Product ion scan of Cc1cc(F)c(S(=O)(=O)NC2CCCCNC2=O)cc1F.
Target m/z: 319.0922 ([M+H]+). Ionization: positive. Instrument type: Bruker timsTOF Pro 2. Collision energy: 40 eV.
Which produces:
82.066 [0.05] <C5H8N+>
84.082 [1.00] <C5H10N+>
101.020 [0.02]
111.092 [0.07] <C6H11N2+>
115.036 [0.03] <C6H5F2+>
127.036 [0.37] <C7H5F2+>
143.031 [0.16]
147.008 [0.02]
155.042 [0.07]
175.003 [0.42] <C7H5F2OS+>
190.998 [0.23] <C7H5F2O2S+>
274.072 [0.05] <C12H14F2NO2S+>
